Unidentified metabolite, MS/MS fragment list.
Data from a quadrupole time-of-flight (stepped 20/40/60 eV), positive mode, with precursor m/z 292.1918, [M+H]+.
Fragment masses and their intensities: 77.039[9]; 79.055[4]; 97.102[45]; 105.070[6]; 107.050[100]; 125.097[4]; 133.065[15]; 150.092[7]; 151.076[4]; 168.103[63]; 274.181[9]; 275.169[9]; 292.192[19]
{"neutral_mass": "291.1834", "fragments": "274.181 C17H24NO2+; 168.103 C9H14NO2+; 150.092 C9H12NO+; 133.065 C9H9O+; 107.050 C7H7O+; 105.070 C8H9+; 97.102 C7H13+; 77.039 C6H5+", "neutral_losses": "H2O (water) to 274.181", "formula": "C17H25NO3", "rdbe": "6", "groups": "amide, phenol, alcohol, benzene ring", "smiles": "O=C(NC(CO)Cc1ccc(O)cc1)C1CCCCCC1"}
